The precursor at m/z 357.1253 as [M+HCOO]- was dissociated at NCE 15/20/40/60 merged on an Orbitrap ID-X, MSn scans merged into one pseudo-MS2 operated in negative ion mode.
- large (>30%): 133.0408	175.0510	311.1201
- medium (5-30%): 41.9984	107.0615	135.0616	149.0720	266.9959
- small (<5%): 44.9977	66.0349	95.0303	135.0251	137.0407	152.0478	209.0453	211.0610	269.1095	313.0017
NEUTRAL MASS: 312.1274
FORMULA: C18H17FN2O2
FRAGMENTS: 311.1201 C18H16FN2O2-, 175.0510 C9H7N2O2-, 133.0408 C7H5N2O-
DIAGNOSTIC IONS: 41.9984 = cyanate
SMILES: CC(=O)Nc1cccc(NC(=O)C2(c3ccc(F)cc3)CC2)c1
